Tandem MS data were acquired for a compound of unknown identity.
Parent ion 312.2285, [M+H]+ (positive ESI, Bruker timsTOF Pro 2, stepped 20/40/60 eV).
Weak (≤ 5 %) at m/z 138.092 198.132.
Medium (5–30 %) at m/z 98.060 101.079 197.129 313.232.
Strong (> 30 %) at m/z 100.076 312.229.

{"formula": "C16H29N3O3", "smiles": "CN(CCN1CCOC(C)(C)C1)C(=O)CC1CCCC(=O)N1", "name": "N-[2-(2,2-dimethylmorpholin-4-yl)ethyl]-N-methyl-2-(6-oxopiperidin-2-yl)acetamide"}
